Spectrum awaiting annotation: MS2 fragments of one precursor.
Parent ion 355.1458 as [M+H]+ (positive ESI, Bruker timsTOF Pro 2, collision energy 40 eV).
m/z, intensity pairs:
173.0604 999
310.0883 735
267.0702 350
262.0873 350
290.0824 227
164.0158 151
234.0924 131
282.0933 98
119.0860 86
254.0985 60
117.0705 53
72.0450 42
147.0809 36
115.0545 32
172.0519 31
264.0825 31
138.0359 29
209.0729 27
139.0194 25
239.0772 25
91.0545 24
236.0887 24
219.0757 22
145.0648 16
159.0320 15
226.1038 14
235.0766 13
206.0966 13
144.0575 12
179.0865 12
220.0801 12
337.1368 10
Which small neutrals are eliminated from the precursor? C2H7N (dimethylamine or ethylamine) to 310.0883
MolecularFormula: C20H19FN2O3
What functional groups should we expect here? amide; benzene ring; furan; aryl fluoride
Tentative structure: Cc1c(C(=O)Nc2cc(C(=O)N(C)C)ccc2F)oc2c(C)cccc12
Assigned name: N-[5-(dimethylcarbamoyl)-2-fluorophenyl]-3,7-dimethyl-1-benzofuran-2-carboxamide
